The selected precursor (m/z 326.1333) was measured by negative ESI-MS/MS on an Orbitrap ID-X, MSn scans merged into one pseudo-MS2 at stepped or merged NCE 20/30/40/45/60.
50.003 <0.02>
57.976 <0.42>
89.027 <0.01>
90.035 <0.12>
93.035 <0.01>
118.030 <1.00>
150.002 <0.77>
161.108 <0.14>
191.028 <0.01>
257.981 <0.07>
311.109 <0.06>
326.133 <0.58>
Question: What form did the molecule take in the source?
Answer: [M-H]-
Question: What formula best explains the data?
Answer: C18H21N3OS
Question: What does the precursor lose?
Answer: CH3 (a methyl radical) to 311.109
Question: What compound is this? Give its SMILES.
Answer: COc1ccc(NC(=S)N2CCN(c3ccccc3)CC2)cc1
